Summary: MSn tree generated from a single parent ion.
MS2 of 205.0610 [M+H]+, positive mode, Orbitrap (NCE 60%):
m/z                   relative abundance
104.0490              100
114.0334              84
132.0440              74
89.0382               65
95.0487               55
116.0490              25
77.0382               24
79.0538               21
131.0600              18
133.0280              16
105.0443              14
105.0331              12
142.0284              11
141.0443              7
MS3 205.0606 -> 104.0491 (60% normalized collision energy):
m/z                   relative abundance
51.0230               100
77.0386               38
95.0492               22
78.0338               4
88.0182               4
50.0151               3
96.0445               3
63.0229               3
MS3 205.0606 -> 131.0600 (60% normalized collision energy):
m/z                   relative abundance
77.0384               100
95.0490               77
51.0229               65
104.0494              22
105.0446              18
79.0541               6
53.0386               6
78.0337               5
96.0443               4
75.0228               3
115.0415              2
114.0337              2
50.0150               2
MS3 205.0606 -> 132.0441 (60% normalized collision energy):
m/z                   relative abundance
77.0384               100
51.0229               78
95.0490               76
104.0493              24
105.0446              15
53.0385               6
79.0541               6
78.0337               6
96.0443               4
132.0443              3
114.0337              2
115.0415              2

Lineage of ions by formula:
C10H9N2O3+ -(C3H3NO3)-> C7H6N+
C10H9N2O3+ -(C2H2O3)-> C8H7N2+
C10H9N2O3+ -(C2H3NO2)-> C8H6NO+
{"formula": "C10H8N2O3", "smiles": "O=C(O)C1=NNC(=O)C1c1ccccc1"}
